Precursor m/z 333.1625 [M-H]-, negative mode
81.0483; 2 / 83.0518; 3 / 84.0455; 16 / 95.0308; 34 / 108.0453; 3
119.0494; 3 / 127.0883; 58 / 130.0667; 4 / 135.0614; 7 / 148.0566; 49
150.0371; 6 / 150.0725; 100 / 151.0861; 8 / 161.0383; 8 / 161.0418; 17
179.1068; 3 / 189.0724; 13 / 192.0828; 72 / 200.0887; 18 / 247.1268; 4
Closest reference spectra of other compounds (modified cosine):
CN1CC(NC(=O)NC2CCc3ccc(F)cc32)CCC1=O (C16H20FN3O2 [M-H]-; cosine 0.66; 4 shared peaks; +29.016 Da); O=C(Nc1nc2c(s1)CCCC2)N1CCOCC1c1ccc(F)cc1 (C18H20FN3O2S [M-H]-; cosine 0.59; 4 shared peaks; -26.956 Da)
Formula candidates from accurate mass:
C18H23FN2O3 (+1.5 ppm), C14H22N8S (+2.9 ppm), C16H28FO4P (-3.4 ppm), C13H23F5N2O2 (+5.4 ppm); 37 CHNOPSFCl formulas within 10 ppm
Which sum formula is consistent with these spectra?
C18H23FN2O3
What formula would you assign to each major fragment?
192.0828 C11H11FNO-; 150.0725 C9H9FN-; 127.0883 C6H11N2O-
Proposed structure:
CC(CC(=O)O)N1CCN(C(=O)C2(c3cccc(F)c3)CC2)CC1
Instrument:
Bruker timsTOF Pro 2
Which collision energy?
40 eV
CCS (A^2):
179.8
